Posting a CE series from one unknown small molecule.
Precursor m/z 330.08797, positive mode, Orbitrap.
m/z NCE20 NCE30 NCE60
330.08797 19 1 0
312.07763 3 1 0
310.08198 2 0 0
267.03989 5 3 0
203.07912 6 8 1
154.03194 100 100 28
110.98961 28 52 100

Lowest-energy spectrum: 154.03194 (C7H8NOS+) on top. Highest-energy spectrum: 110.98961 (C5H3OS+) on top.
Q: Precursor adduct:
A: [M+H]+
Q: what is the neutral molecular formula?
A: C14H14F3N3OS
Q: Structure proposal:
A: O=C(NCCn1nc(C(F)(F)F)cc1C1CC1)c1ccsc1
